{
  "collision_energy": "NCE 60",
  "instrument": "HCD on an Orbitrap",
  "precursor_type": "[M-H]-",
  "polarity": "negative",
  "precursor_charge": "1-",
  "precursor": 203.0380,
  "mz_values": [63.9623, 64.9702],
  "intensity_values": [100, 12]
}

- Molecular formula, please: C8H12O4S
- Label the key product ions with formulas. 64.9702 HO2S-; 63.9623 O2S-
- How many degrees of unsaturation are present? 3
- Which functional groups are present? carboxylic acid; sulfone
- Inferred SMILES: O=C(O)C1CC12CCS(=O)(=O)CC2
